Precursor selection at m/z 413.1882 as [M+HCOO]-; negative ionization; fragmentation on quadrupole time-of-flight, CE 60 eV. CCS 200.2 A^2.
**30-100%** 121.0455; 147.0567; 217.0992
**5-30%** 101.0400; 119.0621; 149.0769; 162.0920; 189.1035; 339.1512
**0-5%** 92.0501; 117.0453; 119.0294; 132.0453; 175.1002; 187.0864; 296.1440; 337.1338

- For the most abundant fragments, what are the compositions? 189.1035 C11H13N2O-; 147.0567 C8H7N2O-; 121.0455 C8H6F-
- Chemical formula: C22H25FN2O2
- Structure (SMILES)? C1(C(=O)NCc2cccc(NC(=O)C(C)C)c2)(c2cccc(F)c2)CCC1
